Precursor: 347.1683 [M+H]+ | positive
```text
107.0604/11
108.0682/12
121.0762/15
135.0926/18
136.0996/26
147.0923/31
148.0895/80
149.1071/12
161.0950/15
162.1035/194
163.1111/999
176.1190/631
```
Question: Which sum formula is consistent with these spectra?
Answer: C18H20F2N4O
Question: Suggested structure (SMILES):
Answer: CCc1ncc2c(n1)CN(CC(=O)NCc1cc(F)cc(F)c1)CC2
Question: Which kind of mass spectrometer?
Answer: Bruker timsTOF Pro 2
Question: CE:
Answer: 40 eV
Question: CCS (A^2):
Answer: 176.0
